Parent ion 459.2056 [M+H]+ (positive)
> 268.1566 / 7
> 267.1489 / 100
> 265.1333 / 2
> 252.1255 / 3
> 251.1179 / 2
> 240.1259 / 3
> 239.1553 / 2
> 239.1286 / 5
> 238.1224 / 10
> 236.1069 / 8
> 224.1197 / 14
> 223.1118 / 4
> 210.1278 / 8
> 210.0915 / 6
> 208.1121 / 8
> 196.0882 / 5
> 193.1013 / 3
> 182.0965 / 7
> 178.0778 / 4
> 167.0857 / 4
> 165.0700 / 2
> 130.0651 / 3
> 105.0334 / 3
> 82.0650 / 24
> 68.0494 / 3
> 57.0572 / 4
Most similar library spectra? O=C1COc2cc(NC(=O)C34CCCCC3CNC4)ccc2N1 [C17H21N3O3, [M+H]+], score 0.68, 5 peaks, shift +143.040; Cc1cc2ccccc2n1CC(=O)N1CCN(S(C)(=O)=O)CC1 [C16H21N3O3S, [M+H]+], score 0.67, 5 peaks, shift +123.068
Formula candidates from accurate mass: C23H30N4O4S (-1.0 ppm), C16H27FN10O3S (+2.4 ppm), C15H29ClF6N6O (-2.7 ppm), C14H29F2N8O5P (+3.6 ppm), C20H37ClF2N2OS2 (-4.5 ppm); 105 CHNOPSFCl formulas within 5 ppm
What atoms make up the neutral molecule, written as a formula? C23H30N4O4S
What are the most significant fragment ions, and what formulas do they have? 267.1489 C17H19N2O+; 238.1224 C16H16NO+; 82.0650 C5H8N+
Assigned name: 1-{[2-ethyl-5-(3-methyl-4-oxo-3,4,5,6,7,8-hexahydrophthalazin-1-yl)phenyl]sulfonyl}piperidine-4-carboxamide
Write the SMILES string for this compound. CCc1ccc(-c2nn(C)c(=O)c3c2CCCC3)cc1S(=O)(=O)N1CCC(C(N)=O)CC1
MS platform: Orbitrap ID-X
Energy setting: 60% (normalized)
